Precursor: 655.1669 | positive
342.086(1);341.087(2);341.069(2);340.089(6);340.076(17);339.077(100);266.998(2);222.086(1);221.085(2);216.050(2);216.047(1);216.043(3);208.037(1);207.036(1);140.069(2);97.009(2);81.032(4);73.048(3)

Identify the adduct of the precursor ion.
[2M+Na]+
What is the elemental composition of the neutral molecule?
C16H16N2O3S
Exercise: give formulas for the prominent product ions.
339.077 C16H16N2NaO3S+, 81.032 C5H5O+
Functional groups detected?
urea, furan, thiophene
Molecular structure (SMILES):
C(=O)(NCc1ccco1)N(Cc1ccco1)Cc1cccs1
Putative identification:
1,3-bis[(furan-2-yl)methyl]-1-[(thiophen-2-yl)methyl]urea
MS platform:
Bruker timsTOF Pro 2
Collision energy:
60 eV
Collision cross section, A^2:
240.8
